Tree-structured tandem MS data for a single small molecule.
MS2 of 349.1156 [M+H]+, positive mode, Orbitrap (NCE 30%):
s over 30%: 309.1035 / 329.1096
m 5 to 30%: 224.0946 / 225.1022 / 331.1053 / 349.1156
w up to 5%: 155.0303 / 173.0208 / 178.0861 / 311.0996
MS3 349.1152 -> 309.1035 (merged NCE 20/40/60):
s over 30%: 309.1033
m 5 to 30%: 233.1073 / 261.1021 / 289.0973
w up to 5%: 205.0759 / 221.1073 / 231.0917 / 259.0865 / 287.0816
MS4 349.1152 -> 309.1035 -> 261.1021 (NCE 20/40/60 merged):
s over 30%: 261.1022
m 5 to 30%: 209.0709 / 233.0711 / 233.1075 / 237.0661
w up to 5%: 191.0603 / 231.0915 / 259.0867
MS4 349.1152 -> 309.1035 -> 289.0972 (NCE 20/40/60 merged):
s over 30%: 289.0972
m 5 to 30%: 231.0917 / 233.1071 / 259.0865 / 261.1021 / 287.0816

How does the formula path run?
C18H16F3N2O2+ -(F2H2)-> C18H14FN2O2+ -(CHFO)-> C17H13N2O+
C18H16F3N2O2+ -(F2H2)-> C18H14FN2O2+ -(FH)-> C18H13N2O2+
Which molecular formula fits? C18H15F3N2O2. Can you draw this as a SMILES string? O=C(Nc1cccc(N2CCCC2=O)c1)c1ccc(C(F)(F)F)cc1.
